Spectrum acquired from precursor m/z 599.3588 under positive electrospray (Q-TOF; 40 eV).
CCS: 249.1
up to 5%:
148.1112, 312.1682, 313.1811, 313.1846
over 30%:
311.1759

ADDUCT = [2M+Na]+
FORMULA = C17H24N2O2
PRECURSOR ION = C34H48N4NaO4+
SMILES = C(C)(NC(=O)NC(c1ccccc1)C1CC1)C1CCCO1
